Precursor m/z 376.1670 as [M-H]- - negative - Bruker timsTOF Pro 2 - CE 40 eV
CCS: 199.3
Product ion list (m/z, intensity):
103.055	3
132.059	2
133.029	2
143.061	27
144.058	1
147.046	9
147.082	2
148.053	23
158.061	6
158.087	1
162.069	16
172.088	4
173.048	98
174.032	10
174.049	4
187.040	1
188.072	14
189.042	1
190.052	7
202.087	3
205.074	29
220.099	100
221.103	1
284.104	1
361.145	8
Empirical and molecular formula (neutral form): C22H23N3O3
Structure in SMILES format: c1ccccc1-c1cnc(CNC(=O)C2CC2c2cc(OC)ccc2OC)[nH]1
